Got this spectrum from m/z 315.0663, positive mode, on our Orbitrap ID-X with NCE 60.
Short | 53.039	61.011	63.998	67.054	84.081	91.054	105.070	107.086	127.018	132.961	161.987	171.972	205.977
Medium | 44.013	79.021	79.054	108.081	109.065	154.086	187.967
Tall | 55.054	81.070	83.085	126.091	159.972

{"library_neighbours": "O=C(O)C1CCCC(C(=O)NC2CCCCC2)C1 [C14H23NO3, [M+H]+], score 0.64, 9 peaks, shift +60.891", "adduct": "[M+H]+", "neutral_mass": "314.0589", "formula": "C14H16Cl2N2O2", "smiles": "NC(=O)C1CCCCC1C(=O)Nc1ccc(Cl)c(Cl)c1", "name": "Lu AF21934"}
